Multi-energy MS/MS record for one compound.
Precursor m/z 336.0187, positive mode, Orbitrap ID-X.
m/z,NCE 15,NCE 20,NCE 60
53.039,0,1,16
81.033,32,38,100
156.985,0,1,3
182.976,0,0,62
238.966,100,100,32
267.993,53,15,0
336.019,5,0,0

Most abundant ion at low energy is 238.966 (C11H5Cl2O2+); at high energy it is 81.033 (C5H5O+).
- What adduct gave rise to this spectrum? [M+H]+
- Propose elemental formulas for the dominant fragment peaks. 267.993 C12H8Cl2NO2+; 238.966 C11H5Cl2O2+; 182.976 C9H5Cl2+; 81.033 C5H5O+; 53.039 C4H5+
- Which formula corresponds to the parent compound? C16H11Cl2NO3
- Inferred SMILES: O=C(NCc1ccco1)c1ccc(-c2ccc(Cl)c(Cl)c2)o1
